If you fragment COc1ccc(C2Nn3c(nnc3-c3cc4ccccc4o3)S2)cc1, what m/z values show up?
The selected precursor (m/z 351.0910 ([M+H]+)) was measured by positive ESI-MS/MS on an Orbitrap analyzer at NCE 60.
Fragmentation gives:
| Ion m/z | Abund | assignment |
| :--- | :--- | :--- |
| 53.0386 | 11 |  |
| 77.0385 | 24 | C6H5+ |
| 79.0542 | 16 | C6H7+ |
| 92.0256 | 43 | C6H4O+ |
| 95.0491 | 100 | C6H7O+ |
| 105.0447 | 35 |  |
| 107.0492 | 8 | C7H7O+ |
| 119.0366 | 8 | C7H5NO+ |
| 125.0597 | 36 |  |
| 131.0604 | 11 |  |
| 132.0444 | 7 | C8H6NO+ |
| 132.0682 | 18 |  |
| 133.0523 | 6 | C8H7NO+ |
| 134.0600 | 31 | C8H8NO+ |
| 135.0553 | 23 |  |
| 143.0367 | 12 |  |
| 144.0444 | 23 |  |
| 159.0553 | 8 |  |
| 160.0632 | 37 |  |
| 218.0384 | 45 | C10H8N3OS+ |
